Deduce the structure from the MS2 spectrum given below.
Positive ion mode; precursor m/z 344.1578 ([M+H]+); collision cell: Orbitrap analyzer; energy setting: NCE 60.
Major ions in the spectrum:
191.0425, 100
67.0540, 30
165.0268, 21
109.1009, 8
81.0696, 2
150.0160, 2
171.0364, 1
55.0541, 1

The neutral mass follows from [M+H]+ as 344.1578 - 1.0073 = 343.1505 Da.
Taking C16H20F3N3O2 from the 26 candidates at 5 ppm (-0.7 ppm error, RDBE 7).
Here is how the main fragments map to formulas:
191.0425 C7H6F3N2O+, loss of C9H15NO
165.0268 C5H4F3N2O+, loss of C11H17NO
109.1009 C8H13+, loss of C8H8F3N3O2
67.0540 C5H7+, loss of C11H14F3N3O2
Fragment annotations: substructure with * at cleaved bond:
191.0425 *C(C)n1nc(C(F)(F)F)ccc1=O
165.0268 *n1nc(C(F)(F)F)ccc1=O
109.1009 *CCC1=CCCCC1
Candidate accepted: CC(C(=O)NCCC1=CCCCC1)n1nc(C(F)(F)F)ccc1=O, C16H20F3N3O2.
